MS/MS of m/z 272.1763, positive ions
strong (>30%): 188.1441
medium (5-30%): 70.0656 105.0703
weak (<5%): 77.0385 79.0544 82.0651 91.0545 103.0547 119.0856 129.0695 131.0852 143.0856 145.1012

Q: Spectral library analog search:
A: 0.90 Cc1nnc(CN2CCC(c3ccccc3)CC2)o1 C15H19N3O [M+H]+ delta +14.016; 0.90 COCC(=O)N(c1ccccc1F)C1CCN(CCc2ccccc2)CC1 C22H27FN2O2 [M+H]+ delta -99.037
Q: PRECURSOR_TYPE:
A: [M+H]+
Q: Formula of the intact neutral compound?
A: C16H21N3O
Q: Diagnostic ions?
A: 77.0385 = phenyl, 70.0656 = pyrrolinium (proline/pyrrolidine immonium)
Q: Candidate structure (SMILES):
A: Cc1ccc(CC2CCCN2Cc2nnc(C)o2)cc1
Q: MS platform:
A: Bruker timsTOF Pro 2
Q: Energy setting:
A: stepped 20/40/60 eV
Q: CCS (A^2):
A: 161.3
